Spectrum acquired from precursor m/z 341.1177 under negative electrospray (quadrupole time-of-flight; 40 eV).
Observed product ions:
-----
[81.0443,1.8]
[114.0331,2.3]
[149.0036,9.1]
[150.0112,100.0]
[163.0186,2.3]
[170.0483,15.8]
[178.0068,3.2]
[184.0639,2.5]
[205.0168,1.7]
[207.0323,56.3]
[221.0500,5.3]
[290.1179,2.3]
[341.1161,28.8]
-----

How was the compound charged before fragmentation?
[M-H]-
Neutral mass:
342.1247
Best-matching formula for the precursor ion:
C18H18ClN4O-
Identify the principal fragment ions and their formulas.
221.0500 C11H10ClN2O-; 207.0323 C10H8ClN2O-; 178.0068 C9H5ClNO-; 150.0112 C8H5ClN-; 149.0036 C8H4ClN-
Peak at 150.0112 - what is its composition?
C8H5ClN-
What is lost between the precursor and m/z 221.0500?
C7H8N2
MolecularFormula:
C18H19ClN4O
DBE:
11
What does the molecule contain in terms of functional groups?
amide; benzene ring; indole; imidazole; aryl chloride
Annotated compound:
6-chloro-N-({5H,6H,7H,8H-imidazo[1,2-a]pyridin-7-yl}methyl)-N-methyl-1H-indole-2-carboxamide
Resolved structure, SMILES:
CN(CC1CCn2ccnc2C1)C(=O)c1cc2ccc(Cl)cc2[nH]1
